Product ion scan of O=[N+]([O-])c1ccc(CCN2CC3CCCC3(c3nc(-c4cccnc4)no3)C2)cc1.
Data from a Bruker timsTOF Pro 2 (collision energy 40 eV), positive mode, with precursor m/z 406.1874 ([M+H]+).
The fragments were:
120.056 / 11 C6H6N3+ | 122.097 / 12 C8H12N+ | 132.056 / 24 C7H6N3+ | 150.055 / 9 C8H8NO2+ | 259.145 / 43 C15H19N2O2+ | 269.141 / 100 C15H17N4O+ | 287.140 / 11 | 406.187 / 10 C22H24N5O3+
Collision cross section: 190.1
